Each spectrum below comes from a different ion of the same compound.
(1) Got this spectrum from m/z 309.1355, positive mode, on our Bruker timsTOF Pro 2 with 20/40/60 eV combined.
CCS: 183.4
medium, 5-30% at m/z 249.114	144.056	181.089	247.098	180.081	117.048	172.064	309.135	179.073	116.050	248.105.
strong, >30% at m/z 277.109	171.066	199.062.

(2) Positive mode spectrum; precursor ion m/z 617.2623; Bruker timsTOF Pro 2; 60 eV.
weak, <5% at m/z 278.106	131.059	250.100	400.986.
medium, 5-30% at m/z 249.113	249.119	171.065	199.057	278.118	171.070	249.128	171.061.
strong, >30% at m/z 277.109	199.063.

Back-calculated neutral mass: 308.1282 from 309.1355 as [M+H]+; 308.1275 from 617.2623 as [2M+H]+.
Q: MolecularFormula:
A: C17H16N4O2
Q: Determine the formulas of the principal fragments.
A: from the [2M+H]+ precursor, 277.109 C16H13N4O+, 249.113 C15H13N4+, 199.063 C10H7N4O+
Q: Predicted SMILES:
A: COC(C(=O)Nc1cccc(-c2nnc[nH]2)c1)c1ccccc1
Q: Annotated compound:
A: 2-methoxy-2-phenyl-N-[3-(4H-1,2,4-triazol-3-yl)phenyl]acetamide
